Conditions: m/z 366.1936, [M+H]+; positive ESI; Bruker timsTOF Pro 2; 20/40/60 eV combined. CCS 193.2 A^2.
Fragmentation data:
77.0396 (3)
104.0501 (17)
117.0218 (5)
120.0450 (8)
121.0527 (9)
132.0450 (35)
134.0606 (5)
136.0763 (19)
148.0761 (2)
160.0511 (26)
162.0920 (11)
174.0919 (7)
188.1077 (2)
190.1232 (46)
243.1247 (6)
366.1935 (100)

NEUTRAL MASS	365.1852
PRECURSOR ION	C20H24N5O2+
FRAGMENTS	190.1232 C12H16NO+, 160.0511 C8H6N3O+, 132.0450 C8H6NO+
DIAGNOSTIC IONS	77.0396 = phenyl
FORMULA	C20H23N5O2
RDBE	12
GROUPS	amide; methoxy; aniline nitrogen; benzene ring; piperidine
SMILES	COc1ccccc1N1CCC(NC(=O)c2ccc3c(c2)nnn3C)CC1
